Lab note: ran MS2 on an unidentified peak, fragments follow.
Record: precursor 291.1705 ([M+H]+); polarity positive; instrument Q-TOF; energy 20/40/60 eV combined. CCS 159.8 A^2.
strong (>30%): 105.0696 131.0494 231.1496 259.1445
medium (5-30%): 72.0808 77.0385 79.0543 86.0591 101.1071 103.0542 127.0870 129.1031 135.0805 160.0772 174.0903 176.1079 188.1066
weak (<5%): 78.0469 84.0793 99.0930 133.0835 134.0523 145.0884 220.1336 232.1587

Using [M+H]+, the arithmetic 291.1705 - 1.0073 gives 290.1632 Da for M.
Accurate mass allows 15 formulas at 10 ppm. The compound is C16H22N2O3 (+0.6 ppm, 7 rings plus double bonds).
Annotated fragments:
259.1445 C15H19N2O2+, loss of methanol (CH4O)
231.1496 C14H19N2O+, loss of C2H4O2
176.1079 C11H14NO+, loss of C5H9NO2
174.0903 C11H12NO+, loss of C5H11NO2
131.0494 C9H7O+, loss of C7H16N2O2
127.0870 C6H11N2O+, loss of C10H12O2
105.0696 C8H9+, loss of C8H14N2O3
103.0542 C8H7+, loss of C8H16N2O3
77.0385 C6H5+, loss of C10H18N2O3; phenyl
These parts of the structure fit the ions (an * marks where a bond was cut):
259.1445 *Cc1cccc(CC(=O)N2CCCNC(=O)C2C)c1
131.0494 *Cc1cccc(CC(*)=O)c1
127.0870 *N1CCCNC(=O)C1C
105.0696 *Cc1cccc(C*)c1
Candidate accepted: COCc1cccc(CC(=O)N2CCCNC(=O)C2C)c1, C16H22N2O3.
